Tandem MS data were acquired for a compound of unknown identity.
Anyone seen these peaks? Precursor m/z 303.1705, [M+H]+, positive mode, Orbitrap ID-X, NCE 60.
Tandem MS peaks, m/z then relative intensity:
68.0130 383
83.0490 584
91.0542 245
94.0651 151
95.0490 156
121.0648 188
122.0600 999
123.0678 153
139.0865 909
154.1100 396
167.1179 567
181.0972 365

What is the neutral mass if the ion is [M+H]+? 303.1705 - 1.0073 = 302.1632 Da.
Candidates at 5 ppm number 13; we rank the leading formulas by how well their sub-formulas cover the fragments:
C17H22N2O3 +0.6 ppm, 100%
C14H23FN2O4 -3.2 ppm, 100%
C11H23N6O2P +4.0 ppm, 100%
C10H22N8OS -1.7 ppm, 93%
Candidate C17H22N2O3 preferred (+0.6 ppm, RDBE 8); candidates such as C14H23FN2O4 achieve the same coverage only with more heteroatom kinds.
Annotated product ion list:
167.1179 C9H15N2O+, loss of C8H8O2
154.1100 C8H14N2O+, loss of C9H9O2
139.0865 C7H11N2O+, loss of C10H12O2
122.0600 C7H8NO+, loss of C10H15NO2
83.0490 C5H7O+, loss of C12H16N2O2
Cleaved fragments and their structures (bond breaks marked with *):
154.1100 *NN=C1CC(=O)CC(C)(C)C1
83.0490 *C(=O)CC(*)(C)C
Answer: C17H22N2O3, Cc1ccccc1OCC(=O)NN=C1CC(=O)CC(C)(C)C1
